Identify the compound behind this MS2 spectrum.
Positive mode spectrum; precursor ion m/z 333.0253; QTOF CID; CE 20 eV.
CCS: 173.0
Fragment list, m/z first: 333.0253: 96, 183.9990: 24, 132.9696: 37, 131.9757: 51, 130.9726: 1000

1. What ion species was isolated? [M+H]+
2. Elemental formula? C11H13ClN4O2S2
3. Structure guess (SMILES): n1nc(CNS(=O)(=O)C2CC2)cn1Cc1sccc1Cl
